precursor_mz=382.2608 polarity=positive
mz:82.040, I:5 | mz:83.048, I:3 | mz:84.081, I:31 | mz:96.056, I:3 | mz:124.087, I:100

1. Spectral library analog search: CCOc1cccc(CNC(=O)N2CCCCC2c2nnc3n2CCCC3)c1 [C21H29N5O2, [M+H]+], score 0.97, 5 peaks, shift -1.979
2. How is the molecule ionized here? [M+H]+
3. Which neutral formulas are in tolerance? C22H31N5O (+1.7 ppm), C18H37ClFN3O2 (-6.1 ppm), C20H41Cl2NO (-7.9 ppm), C14H32FN7O4 (+9.3 ppm); 23 CHNOPSFCl formulas within 10 ppm
4. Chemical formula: C22H31N5O
5. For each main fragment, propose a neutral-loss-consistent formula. 124.087 C6H10N3+; 96.056 C4H6N3+; 84.081 C5H10N+; 83.048 C5H7O+; 82.040 C3H4N3+
6. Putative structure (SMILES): Cc1ccc(CCNC(=O)N2CCCCC2c2nnc3n2CCCC3)c(C)c1
7. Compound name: N-[2-(2,4-dimethylphenyl)ethyl]-2-{5H,6H,7H,8H-[1,2,4]triazolo[4,3-a]pyridin-3-yl}piperidine-1-carboxamide
8. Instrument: Bruker timsTOF Pro 2
9. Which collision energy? 60 eV
10. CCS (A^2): 188.8
